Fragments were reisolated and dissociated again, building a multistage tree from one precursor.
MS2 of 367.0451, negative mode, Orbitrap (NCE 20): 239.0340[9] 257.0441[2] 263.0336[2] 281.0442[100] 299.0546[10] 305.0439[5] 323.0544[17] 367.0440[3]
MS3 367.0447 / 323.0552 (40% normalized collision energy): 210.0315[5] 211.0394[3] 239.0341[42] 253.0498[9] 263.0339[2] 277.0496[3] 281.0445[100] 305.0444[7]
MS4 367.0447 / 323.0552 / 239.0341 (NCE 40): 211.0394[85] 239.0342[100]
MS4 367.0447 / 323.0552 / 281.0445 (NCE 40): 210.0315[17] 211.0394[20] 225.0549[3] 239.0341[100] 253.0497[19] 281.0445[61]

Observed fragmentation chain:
C19H11O8-, minus CO2 gives C18H11O6-, minus C4H4O2 gives C14H7O4-
C19H11O8-, minus CO2 gives C18H11O6-, minus C2H2O gives C16H9O5-
Adduct: [M-H]-
Formula: C19H12O8
Smiles: CC(=O)Oc1cc(C(=O)O)cc2c1C(=O)c1c(OC(C)=O)cccc1C2=O
Name: Diacerein
